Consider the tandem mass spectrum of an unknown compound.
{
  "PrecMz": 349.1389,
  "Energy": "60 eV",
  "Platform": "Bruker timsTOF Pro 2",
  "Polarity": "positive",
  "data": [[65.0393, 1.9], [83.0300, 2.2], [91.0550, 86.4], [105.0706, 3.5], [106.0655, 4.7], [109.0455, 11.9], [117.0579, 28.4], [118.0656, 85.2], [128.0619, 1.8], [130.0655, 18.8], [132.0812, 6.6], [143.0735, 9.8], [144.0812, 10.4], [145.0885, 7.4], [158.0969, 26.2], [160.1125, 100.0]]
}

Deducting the [M+H]+ adduct from the precursor gives 349.1389 - 1.0073 = 348.1316 Da.
Mass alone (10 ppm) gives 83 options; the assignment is C18H21FN2O2S, error +2.4 ppm, RDBE 9.
Explained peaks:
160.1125 C11H14N+, loss of C7H8FNO2S
158.0969 C11H12N+, loss of C7H10FNO2S
130.0655 C9H8N+, loss of C9H14FNO2S
118.0656 C8H8N+, loss of C10H14FNO2S
117.0579 C8H7N+, loss of C10H15FNO2S
Record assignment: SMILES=O=S(=O)(Cc1cccc(F)c1)NCc1ccccc1N1CCCC1; formula=C18H21FN2O2S
